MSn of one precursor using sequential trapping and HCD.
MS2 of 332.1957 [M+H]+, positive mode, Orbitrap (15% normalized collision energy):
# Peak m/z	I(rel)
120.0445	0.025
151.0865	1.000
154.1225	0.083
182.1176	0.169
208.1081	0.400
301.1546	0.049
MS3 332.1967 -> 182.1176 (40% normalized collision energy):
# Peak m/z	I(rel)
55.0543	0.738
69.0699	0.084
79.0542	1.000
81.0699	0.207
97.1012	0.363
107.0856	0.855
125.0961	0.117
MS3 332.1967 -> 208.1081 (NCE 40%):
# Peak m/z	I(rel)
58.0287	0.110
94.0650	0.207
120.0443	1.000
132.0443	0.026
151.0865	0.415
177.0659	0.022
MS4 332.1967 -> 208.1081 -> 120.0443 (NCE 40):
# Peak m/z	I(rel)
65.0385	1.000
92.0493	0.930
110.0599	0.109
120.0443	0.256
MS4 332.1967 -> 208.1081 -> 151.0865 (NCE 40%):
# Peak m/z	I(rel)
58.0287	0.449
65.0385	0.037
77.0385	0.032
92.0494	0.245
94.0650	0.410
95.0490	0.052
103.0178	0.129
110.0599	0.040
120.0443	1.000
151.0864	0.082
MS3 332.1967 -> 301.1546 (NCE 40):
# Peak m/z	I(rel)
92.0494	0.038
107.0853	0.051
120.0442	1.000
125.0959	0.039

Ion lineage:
C18H26N3O3+ -(C8H10N2O)-> C10H16NO2+
C18H26N3O3+ -(C8H12O)-> C10H14N3O2+ -(C3H8N2O)-> C7H6NO+
C18H26N3O3+ -(C8H12O)-> C10H14N3O2+ -(C2H3NO)-> C8H11N2O+
C18H26N3O3+ -(CH5N)-> C17H21N2O3+
formula: C18H25N3O3
smiles: CNC(=O)c1ccc(NC(=O)CNC(=O)CCC2CCCC2)cc1
